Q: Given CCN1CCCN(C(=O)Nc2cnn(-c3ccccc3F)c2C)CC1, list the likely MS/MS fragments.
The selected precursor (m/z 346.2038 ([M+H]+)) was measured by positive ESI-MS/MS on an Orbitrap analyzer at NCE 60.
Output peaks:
above 30% of base peak: 58.0652	86.0966	101.1076	129.1390
5-30%: 44.0496	72.0809	84.0810	123.0921	126.0918	127.0870	127.1233	196.1003	223.1117
below 5%: 56.0496	98.0966	133.0765	136.0562	224.1194
